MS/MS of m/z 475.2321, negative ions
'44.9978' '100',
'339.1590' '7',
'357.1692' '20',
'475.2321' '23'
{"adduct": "[M+HCOO]-", "formula": "C25H34O6", "fragments": "357.1692 C21H25O5-; 339.1590 C21H23O4-; 44.9978 CHO2-", "class": "Steroids and steroid derivatives / Hydroxysteroids", "name": "budesonide", "smiles": "CCCC1OC2CC3C4CCC5=CC(=O)C=CC5(C)C4C(O)CC3(C)C2(C(=O)CO)O1", "instrument": "Orbitrap ID-X", "collision_energy": "NCE 15%"}
